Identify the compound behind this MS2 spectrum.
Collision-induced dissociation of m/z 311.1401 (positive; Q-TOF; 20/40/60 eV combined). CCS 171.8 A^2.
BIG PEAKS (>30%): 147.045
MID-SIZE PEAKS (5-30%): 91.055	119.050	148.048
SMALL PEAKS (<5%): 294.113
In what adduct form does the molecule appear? [M+H]+. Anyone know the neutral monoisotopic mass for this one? 310.1317. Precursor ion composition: C18H19N2O3+. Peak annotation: 147.045 C9H7O2+; 119.050 C8H7O+; 91.055 C7H7+. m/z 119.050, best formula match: C8H7O+. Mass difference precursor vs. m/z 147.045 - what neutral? C9H12N2O. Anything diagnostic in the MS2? 91.055 = benzyl/tropylium. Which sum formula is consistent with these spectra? C18H18N2O3. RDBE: 11. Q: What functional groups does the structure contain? amide; benzene ring. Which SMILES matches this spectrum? NC(=O)CCN(C(=O)c1ccc2c(c1)CCO2)c1ccccc1. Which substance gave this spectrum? 3-[1-(2,3-dihydro-1-benzofuran-5-yl)-N-phenylformamido]propanamide.
